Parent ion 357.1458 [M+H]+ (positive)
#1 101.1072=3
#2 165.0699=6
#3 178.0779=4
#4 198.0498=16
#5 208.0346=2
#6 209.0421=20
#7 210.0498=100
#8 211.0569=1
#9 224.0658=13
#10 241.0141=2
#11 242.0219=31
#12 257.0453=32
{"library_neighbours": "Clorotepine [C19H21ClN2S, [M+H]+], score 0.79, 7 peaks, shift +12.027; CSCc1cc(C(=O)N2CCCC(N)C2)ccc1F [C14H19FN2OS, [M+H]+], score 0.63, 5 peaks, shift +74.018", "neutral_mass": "356.1381", "formula": "C20H24N2S2", "fragments": "257.0453 C15H13S2+, 242.0219 C14H10S2+, 224.0658 C15H12S+, 210.0498 C14H10S+, 209.0421 C14H9S+, 198.0498 C13H10S+, 101.1072 C5H13N2+", "rdbe": "10", "smiles": "CSc1ccc2c(c1)C(N1CCN(C)CC1)Cc1ccccc1S2", "instrument": "Orbitrap ID-X", "collision_energy": "NCE 60"}
